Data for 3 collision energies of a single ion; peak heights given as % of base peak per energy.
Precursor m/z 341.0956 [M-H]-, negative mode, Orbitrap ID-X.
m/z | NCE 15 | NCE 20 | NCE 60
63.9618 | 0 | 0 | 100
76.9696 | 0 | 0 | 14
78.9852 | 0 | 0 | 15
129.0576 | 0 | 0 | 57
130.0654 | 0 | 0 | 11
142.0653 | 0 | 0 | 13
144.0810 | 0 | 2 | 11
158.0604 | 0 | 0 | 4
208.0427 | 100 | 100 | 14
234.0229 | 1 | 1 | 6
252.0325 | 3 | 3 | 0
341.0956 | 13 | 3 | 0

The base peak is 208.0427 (C10H10NO2S-) when the collision energy is low and 63.9618 (O2S-) when it is high.
Fragments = 208.0427 C10H10NO2S-; 130.0654 C9H8N-; 129.0576 C9H7N-; 78.9852 CH3O2S-; 76.9696 CHO2S-; 63.9618 O2S-
Formula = C18H18N2O3S
Smiles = Cc1ccc(NC(=O)CS(=O)(=O)c2cn(C)c3ccccc23)cc1
